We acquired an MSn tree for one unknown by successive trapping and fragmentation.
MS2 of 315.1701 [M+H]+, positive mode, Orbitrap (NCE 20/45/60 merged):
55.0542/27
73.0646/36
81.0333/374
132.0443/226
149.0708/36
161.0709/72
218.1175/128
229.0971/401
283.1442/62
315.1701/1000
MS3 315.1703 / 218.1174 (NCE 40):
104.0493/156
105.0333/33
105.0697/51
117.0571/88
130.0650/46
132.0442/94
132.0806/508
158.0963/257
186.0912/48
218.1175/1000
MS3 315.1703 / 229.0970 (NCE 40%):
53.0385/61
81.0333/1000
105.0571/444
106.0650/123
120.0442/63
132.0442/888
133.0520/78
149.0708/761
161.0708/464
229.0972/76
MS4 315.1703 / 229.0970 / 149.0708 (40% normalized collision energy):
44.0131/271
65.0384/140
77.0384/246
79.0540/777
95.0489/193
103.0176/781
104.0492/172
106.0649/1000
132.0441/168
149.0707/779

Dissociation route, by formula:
C18H23N2O3+, minus C5H7NO gives C13H16NO2+
C18H23N2O3+, minus C5H10O gives C13H13N2O2+, minus C5H4O gives C8H9N2O+
FORMULA: C18H22N2O3
SMILES: COC1CCN(c2ccc(C(=O)NCc3ccco3)cc2)CC1
